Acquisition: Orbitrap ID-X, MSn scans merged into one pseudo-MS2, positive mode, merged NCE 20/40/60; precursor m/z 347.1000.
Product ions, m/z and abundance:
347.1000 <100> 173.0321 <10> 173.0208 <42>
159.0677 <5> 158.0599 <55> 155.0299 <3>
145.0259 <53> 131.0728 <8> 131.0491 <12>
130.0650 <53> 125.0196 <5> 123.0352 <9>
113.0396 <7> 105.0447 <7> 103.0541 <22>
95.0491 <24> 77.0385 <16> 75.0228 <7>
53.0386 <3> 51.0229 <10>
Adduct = [M+H]+
Formula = C18H13F3N2O2
Smiles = O=C(NCc1ccc(-c2ccco2)nc1)c1cccc(C(F)(F)F)c1
